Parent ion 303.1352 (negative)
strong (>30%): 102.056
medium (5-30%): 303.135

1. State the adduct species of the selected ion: [M-H]-
2. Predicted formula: C16H20N2O4
3. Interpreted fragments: 102.056 C4H8NO2-
4. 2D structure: CC(C)(NC(=O)Cc1ccc(N2CCCC2=O)cc1)C(=O)O
5. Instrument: Bruker timsTOF Pro 2
6. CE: 20/40/60 eV combined
7. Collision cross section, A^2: 184.6
